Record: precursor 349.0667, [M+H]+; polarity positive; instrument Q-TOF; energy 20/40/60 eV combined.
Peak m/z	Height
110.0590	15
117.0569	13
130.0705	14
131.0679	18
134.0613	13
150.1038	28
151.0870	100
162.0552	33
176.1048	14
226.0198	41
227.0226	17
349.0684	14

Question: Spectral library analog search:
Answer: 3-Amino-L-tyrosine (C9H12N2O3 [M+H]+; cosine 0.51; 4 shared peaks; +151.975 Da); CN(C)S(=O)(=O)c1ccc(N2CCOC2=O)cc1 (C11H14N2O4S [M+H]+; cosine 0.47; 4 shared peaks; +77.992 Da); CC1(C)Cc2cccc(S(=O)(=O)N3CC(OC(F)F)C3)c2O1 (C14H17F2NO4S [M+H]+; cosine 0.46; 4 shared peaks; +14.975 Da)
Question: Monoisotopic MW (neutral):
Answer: 348.0591
Question: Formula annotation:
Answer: C13H14F2N2O5S
Question: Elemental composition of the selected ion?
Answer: C13H15F2N2O5S+
Question: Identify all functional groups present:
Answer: sulfonamide; carbamate; benzene ring
Question: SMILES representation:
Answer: O=C1OCCN1c1ccc(S(=O)(=O)N2CC(OC(F)F)C2)cc1
